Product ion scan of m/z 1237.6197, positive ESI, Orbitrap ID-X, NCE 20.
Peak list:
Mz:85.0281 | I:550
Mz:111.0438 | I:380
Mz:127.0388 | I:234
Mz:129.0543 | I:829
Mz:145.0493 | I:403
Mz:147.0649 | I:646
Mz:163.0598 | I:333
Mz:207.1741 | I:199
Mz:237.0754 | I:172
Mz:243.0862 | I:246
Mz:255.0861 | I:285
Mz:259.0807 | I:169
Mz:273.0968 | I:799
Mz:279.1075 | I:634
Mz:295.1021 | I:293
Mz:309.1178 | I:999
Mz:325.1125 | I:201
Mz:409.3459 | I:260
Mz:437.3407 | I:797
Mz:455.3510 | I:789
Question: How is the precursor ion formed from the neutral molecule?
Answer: [M+H]+
Question: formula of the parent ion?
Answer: C59H97O27+
Question: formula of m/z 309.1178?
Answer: C12H21O9+
Question: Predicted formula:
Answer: C59H96O27
Question: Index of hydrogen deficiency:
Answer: 12
Question: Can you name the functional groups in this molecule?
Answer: ester, alcohol, glycoside
Question: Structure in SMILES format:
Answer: OC1C(C)OC(OC2C(OC3CCC4(C)C(CCC5(C)C4CC=C4C6CC(C)(C)CCC6(C(=O)OC6OC(COC7OC(CO)C(O)C(O)C7O)C(O)C(O)C6O)CCC45C)C3(C)CO)OCC(O)C2O)C(O)C1OC1OC(CO)C(O)C(O)C1O
Question: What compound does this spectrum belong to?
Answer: Macranthoidin A
